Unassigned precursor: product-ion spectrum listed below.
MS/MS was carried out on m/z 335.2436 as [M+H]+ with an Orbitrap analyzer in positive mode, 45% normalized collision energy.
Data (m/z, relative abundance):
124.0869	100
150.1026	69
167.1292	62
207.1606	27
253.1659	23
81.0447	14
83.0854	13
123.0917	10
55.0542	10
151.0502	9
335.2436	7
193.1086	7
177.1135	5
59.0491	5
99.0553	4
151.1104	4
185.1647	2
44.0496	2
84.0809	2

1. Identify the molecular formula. C18H30N4O2
2. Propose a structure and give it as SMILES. CCC(OC1CCCCC1)C(=O)NC(C)c1nnc2n1CCCC2
